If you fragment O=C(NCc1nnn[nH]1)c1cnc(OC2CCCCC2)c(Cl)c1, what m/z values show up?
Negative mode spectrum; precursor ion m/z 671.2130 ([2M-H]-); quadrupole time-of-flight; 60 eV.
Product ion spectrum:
    210.007  3
    253.025  5 [C8H6ClN6O2-]
    292.087  32
    335.103  100 [C14H16ClN6O2-]
